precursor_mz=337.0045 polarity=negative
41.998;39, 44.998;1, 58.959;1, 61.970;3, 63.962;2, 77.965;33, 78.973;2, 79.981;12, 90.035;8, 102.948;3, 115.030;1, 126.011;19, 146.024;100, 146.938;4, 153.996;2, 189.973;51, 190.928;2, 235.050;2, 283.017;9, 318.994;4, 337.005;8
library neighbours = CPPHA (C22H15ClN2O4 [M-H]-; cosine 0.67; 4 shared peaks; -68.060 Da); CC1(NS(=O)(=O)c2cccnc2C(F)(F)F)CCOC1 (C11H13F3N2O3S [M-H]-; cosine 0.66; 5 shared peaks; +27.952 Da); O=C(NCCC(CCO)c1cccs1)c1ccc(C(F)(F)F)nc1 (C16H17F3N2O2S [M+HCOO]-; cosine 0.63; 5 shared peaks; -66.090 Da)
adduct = [M-H]-
formula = C14H11ClN2O4S
rdbe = 10
class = Isoindoles and derivatives / Isoindolines
smiles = NS(=O)(=O)c1cc(C2(O)NC(=O)c3ccccc32)ccc1Cl
name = chlorthalidone
instrument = Orbitrap ID-X, MSn scans merged into one pseudo-MS2
collision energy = NCE 20/30/40/60 merged
